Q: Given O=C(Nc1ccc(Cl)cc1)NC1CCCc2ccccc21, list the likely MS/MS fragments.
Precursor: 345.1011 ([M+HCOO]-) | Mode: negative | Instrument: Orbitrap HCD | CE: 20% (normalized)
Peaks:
strong (>30%): 126.0110 [C6H5ClN-] 299.0956 [C17H16ClN2O-]
medium (5-30%): 44.9976
